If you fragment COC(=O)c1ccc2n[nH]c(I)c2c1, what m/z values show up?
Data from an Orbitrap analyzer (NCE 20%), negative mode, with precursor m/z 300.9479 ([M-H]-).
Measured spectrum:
126.905;0.21 173.036;0.04 174.043;0.21 300.948;1.00
